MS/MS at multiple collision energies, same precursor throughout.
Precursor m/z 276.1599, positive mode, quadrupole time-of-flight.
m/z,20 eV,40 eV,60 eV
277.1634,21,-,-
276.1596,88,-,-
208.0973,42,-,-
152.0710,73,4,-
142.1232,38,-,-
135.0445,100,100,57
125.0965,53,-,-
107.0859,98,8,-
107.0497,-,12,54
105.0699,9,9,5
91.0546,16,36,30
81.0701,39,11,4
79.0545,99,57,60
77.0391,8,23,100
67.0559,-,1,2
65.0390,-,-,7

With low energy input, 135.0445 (C8H7O2+) is the prominent product ion; with high energy input, 77.0391 (C6H5+) is.
1. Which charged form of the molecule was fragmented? [M+H]+
2. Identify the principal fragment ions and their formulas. 208.0973 C11H14NO3+, 152.0710 C8H10NO2+, 142.1232 C8H16NO+, 135.0445 C8H7O2+, 125.0965 C8H13O+, 107.0859 C8H11+, 107.0497 C7H7O+, 91.0546 C7H7+
3. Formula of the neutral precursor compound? C16H21NO3
4. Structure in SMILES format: Cc1ccc(O)c(C(=O)NC2CCOC(C3CC3)C2)c1
5. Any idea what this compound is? N-(2-cyclopropyloxan-4-yl)-2-hydroxy-5-methylbenzamide
